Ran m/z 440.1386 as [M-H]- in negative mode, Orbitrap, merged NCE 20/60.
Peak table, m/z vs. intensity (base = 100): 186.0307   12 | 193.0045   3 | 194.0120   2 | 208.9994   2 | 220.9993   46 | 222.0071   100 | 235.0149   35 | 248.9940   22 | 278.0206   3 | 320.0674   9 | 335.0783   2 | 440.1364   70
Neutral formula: C23H24ClN3O4
Propose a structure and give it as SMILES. Cc1c(CC(=O)N2CCN(CCc3ccccn3)CC2)c(=O)oc2cc(O)c(Cl)cc12
